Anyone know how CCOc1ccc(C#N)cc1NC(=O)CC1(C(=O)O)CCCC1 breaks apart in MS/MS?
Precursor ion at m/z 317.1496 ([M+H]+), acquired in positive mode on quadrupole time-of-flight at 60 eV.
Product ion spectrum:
'67.054' '34' C5H7+, '77.039' '11' C6H5+, '79.055' '50' C6H7+, '80.050' '18', '81.070' '100' C6H9+, '90.034' '10' C6H4N+, '105.046' '85' C6H5N2+, '117.045' '24' C7H5N2+, '133.041' '37' C7H5N2O+, '134.050' '13' C7H6N2O+, '135.055' '94' C7H7N2O+, '161.034' '84' C8H5N2O2+
CCS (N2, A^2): 181.1
